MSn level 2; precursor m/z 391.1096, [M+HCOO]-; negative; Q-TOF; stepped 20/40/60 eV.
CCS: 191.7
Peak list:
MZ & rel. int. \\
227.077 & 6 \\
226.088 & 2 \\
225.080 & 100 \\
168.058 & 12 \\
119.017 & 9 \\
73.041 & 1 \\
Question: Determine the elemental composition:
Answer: C15H23ClN2O3S
Question: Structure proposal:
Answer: CC(CS(C)(=O)=O)N(C)C(=O)NCCCc1ccc(Cl)cc1
